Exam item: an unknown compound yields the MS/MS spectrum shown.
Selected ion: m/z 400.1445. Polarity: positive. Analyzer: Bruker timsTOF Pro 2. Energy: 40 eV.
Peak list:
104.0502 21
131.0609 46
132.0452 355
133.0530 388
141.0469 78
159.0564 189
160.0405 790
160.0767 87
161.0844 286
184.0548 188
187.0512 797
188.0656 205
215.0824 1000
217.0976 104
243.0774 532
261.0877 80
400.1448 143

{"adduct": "[M+H]+", "fragments": "243.0774 C13H11N2O3+, 215.0824 C12H11N2O2+, 187.0512 C10H7N2O2+", "formula": "C19H21N5O3S", "rdbe": "12", "smiles": "CCOc1ccc(-n2ccc(=O)c(C(=O)Nc3nnc(CC(C)C)s3)n2)cc1"}
